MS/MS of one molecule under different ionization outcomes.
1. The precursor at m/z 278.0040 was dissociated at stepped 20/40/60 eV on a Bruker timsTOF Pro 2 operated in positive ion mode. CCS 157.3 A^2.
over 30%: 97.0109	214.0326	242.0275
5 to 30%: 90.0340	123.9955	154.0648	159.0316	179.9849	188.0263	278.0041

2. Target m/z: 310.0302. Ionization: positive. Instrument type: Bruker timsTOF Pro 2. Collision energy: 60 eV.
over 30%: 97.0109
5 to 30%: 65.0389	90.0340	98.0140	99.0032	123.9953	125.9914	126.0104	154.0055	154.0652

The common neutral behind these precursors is 309.0229 from 278.0040 as [M+H-CH3OH]+; 309.0229 from 310.0302 as [M+H]+.
formula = C14H12ClNO3S
fragments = from the [M+H]+ precursor, 154.0055 C7H5ClNO+, 126.0104 C6H5ClN+, 123.9953 C6H3ClN+, 97.0109 C5H5S+, 90.0340 C6H4N+
smiles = COC(=O)c1ccc(Cl)c(NC(=O)Cc2cccs2)c1
